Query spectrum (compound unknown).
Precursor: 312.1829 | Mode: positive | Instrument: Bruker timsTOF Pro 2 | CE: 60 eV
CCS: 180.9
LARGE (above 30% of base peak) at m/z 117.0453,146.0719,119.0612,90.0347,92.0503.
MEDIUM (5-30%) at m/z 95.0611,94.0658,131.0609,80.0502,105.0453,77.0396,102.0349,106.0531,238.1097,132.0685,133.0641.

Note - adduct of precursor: [M+H]+
Elemental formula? C17H21N5O
SMILES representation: COCC1CN(c2nccc(C)c2C#N)CC1c1cnn(C)c1
